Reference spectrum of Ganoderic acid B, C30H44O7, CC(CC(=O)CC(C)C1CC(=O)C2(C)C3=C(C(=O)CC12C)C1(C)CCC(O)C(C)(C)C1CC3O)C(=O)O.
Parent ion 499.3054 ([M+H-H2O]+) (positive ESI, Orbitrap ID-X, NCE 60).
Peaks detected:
69.033 100 C4H5O+
239.144 96 C17H19O+
121.065 90 C8H9O+
139.075 83 C8H11O2+
225.128 77 C16H17O+
95.085 65 C7H11+
199.112 61 C14H15O+
93.070 56 C7H9+
109.101 52 C8H13+
87.044 52 C4H7O2+
213.128 49 C15H17O+
237.128 42 C17H17O+
263.143 41 C19H19O+
223.112 41 C16H15O+
173.097 39 C12H13O+
133.101 36 C10H13+
